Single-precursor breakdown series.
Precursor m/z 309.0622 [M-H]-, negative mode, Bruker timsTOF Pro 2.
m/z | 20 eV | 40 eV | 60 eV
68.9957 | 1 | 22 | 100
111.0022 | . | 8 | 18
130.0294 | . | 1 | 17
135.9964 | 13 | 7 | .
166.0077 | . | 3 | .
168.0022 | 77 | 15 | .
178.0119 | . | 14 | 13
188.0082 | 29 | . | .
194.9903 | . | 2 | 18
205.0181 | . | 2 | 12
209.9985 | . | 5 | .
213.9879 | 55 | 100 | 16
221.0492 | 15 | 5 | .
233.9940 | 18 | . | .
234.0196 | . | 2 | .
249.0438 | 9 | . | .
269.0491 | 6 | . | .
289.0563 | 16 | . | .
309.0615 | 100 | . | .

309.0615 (C12H13ClF3N2O2-) rules the low-energy spectrum, and 68.9957 (CF3-) rules the high-energy one.
{"fragments": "289.0563 C12H12ClF2N2O2-, 233.9940 C9H4ClF3NO-, 221.0492 C11H10ClN2O-, 213.9879 C9H3ClF2NO-, 188.0082 C8H5ClF2N-, 168.0022 C8H4ClFN-, 135.9964 C7H3ClN-, 130.0294 C8H4NO-", "formula": "C12H14ClF3N2O2", "name": "1-[1-(4-chlorophenyl)-2,2,2-trifluoroethyl]-3-(2-hydroxyethyl)-3-methylurea", "smiles": "CN(CCO)C(=O)NC(c1ccc(Cl)cc1)C(F)(F)F"}
